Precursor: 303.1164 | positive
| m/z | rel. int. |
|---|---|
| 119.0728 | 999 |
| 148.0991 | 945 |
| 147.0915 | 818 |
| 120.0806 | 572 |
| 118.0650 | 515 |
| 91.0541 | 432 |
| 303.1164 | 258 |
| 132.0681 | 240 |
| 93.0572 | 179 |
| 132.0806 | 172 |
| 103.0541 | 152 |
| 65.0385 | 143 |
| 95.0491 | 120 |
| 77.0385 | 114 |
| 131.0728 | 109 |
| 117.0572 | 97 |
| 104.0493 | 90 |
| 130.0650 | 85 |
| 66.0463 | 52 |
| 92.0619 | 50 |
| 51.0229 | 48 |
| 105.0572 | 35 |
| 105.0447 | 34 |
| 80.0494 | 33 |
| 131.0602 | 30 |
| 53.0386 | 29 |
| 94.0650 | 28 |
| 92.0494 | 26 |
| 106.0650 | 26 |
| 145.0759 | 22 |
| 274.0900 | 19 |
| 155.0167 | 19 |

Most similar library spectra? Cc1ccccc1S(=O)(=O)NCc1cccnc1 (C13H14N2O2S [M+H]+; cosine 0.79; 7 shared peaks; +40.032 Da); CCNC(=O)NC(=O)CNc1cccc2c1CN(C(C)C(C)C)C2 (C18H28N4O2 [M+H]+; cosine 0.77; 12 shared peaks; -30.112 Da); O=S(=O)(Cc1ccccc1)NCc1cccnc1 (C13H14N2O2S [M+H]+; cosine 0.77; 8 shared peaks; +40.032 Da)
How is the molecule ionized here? [M+H]+
State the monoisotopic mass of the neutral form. 302.1089
What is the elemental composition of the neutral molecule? C16H18N2O2S
Which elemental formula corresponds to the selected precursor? C16H19N2O2S+
Major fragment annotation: 148.0991 C9H12N2+, 147.0915 C9H11N2+, 120.0806 C8H10N+, 119.0728 C8H9N+, 118.0650 C8H8N+
Instrument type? Orbitrap ID-X, MSn scans merged into one pseudo-MS2
Which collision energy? merged NCE 20/30/40/60
